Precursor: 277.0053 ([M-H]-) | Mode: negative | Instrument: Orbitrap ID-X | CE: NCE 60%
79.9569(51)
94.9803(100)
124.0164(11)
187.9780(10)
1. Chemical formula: C6H14O8S2
2. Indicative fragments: 79.9569 = SO3 radical anion
3. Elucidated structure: CS(=O)(=O)OCC(O)C(O)COS(C)(=O)=O
4. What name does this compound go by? Treosulfan
